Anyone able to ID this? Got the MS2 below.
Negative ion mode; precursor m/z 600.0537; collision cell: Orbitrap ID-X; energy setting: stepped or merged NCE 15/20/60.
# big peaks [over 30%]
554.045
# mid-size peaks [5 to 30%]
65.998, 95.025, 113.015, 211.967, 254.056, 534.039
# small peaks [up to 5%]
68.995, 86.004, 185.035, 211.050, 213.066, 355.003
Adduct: [M+HCOO]-
Neutral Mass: 555.0551
Precursor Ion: C23H18Cl2F6N3O5-
Fragments: 554.045 C22H16Cl2F6N3O3-, 534.039 C22H15Cl2F5N3O3-, 113.015 C4H2FN2O-, 95.025 C4H3N2O-, 65.998 C3NO-
Neutral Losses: CH2O2 (formic acid from the adduct) to 554.045
Formula: C22H17Cl2F6N3O3
Rdbe: 12
Class: Benzoic acids and derivatives
Groups: amide; benzene ring; trifluoromethyl; aryl chloride
Smiles: Cc1cc(C2=NOC(c3cc(Cl)cc(Cl)c3)(C(F)(F)F)C2)ccc1C(=O)NCC(=O)NCC(F)(F)F
Name: Fluralaner
